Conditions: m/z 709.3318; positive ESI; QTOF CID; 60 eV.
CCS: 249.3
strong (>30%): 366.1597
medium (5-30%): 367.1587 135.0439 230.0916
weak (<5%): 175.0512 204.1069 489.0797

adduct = [2M+Na]+
formula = C16H23F2N3O3
rdbe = 6
smiles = Cc1c(C2OCCC2NC(=O)C(F)(F)C2(O)CCCC2)cnn1C
